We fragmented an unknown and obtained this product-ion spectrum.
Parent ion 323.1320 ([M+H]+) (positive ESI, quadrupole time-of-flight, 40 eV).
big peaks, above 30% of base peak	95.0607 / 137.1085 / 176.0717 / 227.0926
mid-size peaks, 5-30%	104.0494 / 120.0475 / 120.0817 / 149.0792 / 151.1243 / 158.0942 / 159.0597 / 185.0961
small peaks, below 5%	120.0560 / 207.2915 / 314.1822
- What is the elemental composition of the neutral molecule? C15H16F2N4O2
- Candidate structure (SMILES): CCC(=O)Nc1cccc(C(=O)Nc2c(C(F)F)n[nH]c2C)c1
